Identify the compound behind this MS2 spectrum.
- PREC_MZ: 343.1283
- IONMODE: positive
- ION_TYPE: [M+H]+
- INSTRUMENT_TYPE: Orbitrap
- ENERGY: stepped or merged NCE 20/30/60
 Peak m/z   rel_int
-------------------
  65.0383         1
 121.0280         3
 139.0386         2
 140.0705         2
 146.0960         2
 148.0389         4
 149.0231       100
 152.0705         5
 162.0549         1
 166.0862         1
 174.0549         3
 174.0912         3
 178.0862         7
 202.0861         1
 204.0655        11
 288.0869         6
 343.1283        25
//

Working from [M+H]+: M = 343.1283 - 1.0073 = 342.1210 Da.
My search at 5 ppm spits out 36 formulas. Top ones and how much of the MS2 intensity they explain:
C13H19ClN6O3 +0.9 ppm, 96%
C16H20F2N2O2S -1.0 ppm, 100%
C12H19N6O4P +1.4 ppm, 96%
C18H18N2O5 -1.6 ppm, 100%
C11H18N8O3S -3.6 ppm, 100%
Equal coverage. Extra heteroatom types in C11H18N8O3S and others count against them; C18H18N2O5 stands (-1.6 ppm, RDBE 11).
So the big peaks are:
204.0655 C11H10NO3+, loss of C7H9NO2
178.0862 C10H12NO2+, loss of C8H7NO3
174.0549 C10H8NO2+, loss of C8H11NO3
152.0705 C8H10NO2+, loss of C10H9NO3
149.0231 C8H5O3+, loss of C10H14N2O2
148.0389 C8H6NO2+, loss of C10H13NO3
Each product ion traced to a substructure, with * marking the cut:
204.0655 *C1CN(C(=O)c2ccc3c(c2)OCO3)C1
178.0862 *CC(C*)Oc1cc(C)n(C)c(=O)c1
152.0705 *C(*)Oc1cc(C)n(C)c(=O)c1
149.0231 *C(=O)c1ccc2c(c1)OCO2
The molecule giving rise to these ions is Cc1cc(OC2CN(C(=O)c3ccc4c(c3)OCO4)C2)cc(=O)n1C (C18H18N2O5).
